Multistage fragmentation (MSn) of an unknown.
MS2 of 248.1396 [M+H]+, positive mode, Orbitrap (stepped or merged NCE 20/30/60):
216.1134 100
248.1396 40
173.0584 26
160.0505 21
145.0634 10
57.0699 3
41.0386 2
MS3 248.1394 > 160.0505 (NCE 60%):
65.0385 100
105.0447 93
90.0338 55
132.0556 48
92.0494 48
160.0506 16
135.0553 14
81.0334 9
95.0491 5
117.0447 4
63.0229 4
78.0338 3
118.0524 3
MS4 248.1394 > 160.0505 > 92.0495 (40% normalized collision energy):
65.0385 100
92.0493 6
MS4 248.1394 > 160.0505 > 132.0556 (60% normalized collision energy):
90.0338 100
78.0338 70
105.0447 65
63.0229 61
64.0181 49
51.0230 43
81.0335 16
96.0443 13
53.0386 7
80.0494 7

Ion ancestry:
C13H18N3O2+ -(C5H12O)-> C8H6N3O+ -(CO)-> C7H6N3+
Question: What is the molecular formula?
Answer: C13H17N3O2
Question: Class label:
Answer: 2-benzimidazolylcarbamic acid esters
Question: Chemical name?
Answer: Parbendazole
Question: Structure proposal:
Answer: C(CC)Cc1ccc2nc(NC(=O)OC)[nH]c2c1
